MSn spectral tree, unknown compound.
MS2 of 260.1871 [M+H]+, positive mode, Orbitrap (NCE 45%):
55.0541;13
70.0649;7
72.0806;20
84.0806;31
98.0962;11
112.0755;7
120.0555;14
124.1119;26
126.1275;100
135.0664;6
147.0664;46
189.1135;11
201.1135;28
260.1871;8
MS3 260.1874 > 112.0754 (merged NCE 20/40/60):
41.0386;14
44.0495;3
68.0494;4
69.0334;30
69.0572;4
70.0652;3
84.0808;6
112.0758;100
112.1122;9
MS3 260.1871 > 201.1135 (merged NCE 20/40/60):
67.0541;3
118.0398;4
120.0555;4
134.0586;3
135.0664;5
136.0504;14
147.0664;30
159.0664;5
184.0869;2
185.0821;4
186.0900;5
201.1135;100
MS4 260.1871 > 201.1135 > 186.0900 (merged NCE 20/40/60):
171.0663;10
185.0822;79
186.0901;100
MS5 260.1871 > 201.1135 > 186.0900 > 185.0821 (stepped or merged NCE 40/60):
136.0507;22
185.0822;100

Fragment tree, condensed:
C14H22N5+ -(C3H9N)-> C11H13N4+ -(CH3)-> C10H10N4+ -(H)-> C10H9N4+
What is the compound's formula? C14H21N5. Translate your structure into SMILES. c1cnc(NCC2CCN(CCC)C2)c2nc[nH]c12.
